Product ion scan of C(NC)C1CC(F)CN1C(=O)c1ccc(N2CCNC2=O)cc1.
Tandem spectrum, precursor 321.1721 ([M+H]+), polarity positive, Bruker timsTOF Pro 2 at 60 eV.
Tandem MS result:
189.067 100
161.071 26
133.077 8
118.066 11
117.057 12
105.058 96
104.050 7
91.055 21
Collision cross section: 181.9
